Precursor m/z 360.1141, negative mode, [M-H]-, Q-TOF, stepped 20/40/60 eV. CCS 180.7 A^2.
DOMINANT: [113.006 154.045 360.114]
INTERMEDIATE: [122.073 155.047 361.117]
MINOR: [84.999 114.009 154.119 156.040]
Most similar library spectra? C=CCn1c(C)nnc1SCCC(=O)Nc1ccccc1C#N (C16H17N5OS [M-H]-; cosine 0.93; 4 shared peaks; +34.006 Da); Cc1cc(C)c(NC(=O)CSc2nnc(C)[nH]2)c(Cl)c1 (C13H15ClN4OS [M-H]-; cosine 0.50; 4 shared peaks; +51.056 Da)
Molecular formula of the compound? C16H19N5O3S
Which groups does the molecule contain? amide, nitro, thioether, benzene ring
Which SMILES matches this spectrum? S(CCC(=O)Nc1cccc([N+](=O)[O-])c1C)c1nnc(C)n1CC=C
Compound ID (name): N-(2-methyl-3-nitrophenyl)-3-{[5-methyl-4-(prop-2-en-1-yl)-4H-1,2,4-triazol-3-yl]sulfanyl}propanamide
